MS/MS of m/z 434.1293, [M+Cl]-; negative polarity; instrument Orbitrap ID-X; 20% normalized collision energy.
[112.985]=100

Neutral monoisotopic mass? 399.1594. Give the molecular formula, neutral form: C21H22FN3O4.
